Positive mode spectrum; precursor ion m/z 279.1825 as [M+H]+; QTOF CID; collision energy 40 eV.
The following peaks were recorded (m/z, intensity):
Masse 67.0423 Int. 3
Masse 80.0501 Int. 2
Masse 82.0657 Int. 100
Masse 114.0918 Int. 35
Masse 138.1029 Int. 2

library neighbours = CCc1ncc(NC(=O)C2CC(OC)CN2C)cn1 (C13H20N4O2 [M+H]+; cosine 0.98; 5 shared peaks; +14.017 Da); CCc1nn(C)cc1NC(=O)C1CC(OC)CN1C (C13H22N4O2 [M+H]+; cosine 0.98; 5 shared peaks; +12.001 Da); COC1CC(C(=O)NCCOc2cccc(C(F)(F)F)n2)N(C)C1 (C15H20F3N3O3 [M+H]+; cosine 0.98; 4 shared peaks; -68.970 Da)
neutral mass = 278.1743
formula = C14H22N4O2
fragments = 114.0918 C6H12NO+, 82.0657 C5H8N+, 67.0423 C4H5N+
groups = amide, methoxy, tertiary amine, pyrrolidine, pyrimidine
smiles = COC1CC(C(=O)Nc2cnc(C(C)C)nc2)N(C)C1
